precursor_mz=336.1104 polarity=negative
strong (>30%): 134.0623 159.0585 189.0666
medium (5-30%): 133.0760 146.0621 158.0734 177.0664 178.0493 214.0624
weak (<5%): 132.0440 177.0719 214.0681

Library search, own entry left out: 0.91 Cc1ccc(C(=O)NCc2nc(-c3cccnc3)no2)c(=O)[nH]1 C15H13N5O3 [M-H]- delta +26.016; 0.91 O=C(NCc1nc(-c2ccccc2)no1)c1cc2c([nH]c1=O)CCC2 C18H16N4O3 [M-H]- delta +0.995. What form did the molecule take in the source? [M-H]-. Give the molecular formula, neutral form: C17H15N5O3. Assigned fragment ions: 159.0585 C9H7N2O-; 146.0621 C9H8NO-; 134.0623 C8H8NO-. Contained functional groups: amide, pyridine. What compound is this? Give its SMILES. O=C(NCc1nc(-c2ccncc2)no1)c1cc2c([nH]c1=O)CCC2. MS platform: Bruker timsTOF Pro 2. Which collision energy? 40 eV. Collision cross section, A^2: 188.8.
